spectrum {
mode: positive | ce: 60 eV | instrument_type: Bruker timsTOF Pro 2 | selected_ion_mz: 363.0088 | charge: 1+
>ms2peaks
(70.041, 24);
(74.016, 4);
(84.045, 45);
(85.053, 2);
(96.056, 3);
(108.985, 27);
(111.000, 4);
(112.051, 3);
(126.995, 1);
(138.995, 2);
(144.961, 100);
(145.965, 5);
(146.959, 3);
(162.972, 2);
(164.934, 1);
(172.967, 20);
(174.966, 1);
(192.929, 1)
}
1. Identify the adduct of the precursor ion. [M+H]+
2. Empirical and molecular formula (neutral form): C12H12Cl2N4O3S
3. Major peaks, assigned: 144.961 C6H3Cl2+; 111.000 C6H4Cl+; 108.985 C6H2Cl+; 84.045 C4H6NO+; 74.016 C6H2+; 70.041 C2H4N3+
4. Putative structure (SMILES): O=S(=O)(c1cc(Cl)cc(Cl)c1)N1CCOCC1c1nc[nH]n1
5. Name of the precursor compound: 4-(3,5-dichlorobenzenesulfonyl)-3-(1H-1,2,4-triazol-3-yl)morpholine
